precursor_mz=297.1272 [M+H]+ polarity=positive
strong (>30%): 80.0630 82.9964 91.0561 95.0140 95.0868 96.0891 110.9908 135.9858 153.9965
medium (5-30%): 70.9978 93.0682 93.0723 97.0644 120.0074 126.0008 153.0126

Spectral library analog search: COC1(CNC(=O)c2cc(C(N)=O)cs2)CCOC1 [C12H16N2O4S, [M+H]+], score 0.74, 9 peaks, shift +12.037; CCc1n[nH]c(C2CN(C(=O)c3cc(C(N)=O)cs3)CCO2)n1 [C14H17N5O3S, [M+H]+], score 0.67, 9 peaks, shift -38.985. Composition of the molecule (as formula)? C14H20N2O3S. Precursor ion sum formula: C14H21N2O3S+. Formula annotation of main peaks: 153.9965 C6H4NO2S+; 135.9858 C6H2NOS+; 126.0008 C5H4NOS+; 110.9908 C5H3OS+; 97.0644 C6H9O+; 95.0868 C7H11+; 82.9964 C4H3S+; 80.0630 C6H8+. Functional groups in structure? amide; methoxy; thiophene. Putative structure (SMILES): COC1(C)CC(NC(=O)c2cc(C(N)=O)cs2)C1(C)C. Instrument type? Bruker timsTOF Pro 2. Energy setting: 60 eV. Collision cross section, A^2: 175.8.
